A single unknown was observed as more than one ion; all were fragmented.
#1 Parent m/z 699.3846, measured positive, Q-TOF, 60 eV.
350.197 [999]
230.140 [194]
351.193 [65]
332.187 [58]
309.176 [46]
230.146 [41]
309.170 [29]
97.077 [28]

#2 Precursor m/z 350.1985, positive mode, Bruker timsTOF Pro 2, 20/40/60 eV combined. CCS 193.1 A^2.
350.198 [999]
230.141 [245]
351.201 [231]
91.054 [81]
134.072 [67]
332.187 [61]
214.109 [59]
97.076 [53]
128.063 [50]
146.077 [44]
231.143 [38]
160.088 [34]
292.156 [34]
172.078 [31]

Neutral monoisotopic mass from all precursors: 349.1887 from 699.3846 as [2M+H]+, 349.1912 from 350.1985 as [M+H]+.
Q: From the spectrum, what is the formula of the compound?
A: C20H23N5O
Q: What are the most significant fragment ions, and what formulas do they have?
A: from the [M+H]+ precursor, 332.187 C20H22N5+; 230.141 C12H16N5+; 214.109 C11H12N5+; 134.072 C7H8N3+; 91.054 C7H7+
Q: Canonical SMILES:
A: Cc1cc(C)n(-c2ccc(N3CC(C)OC(c4ccccc4)C3)nn2)n1
